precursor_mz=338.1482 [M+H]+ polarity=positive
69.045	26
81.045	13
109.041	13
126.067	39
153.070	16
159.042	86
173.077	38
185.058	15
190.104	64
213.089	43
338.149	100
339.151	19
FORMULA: C17H18F3N3O
SMILES: O=C(Cn1ccnc1)NC1CCCC1c1ccccc1C(F)(F)F
INSTRUMENT: Bruker timsTOF Pro 2
COLLISION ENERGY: 40 eV
CCS: 176.5
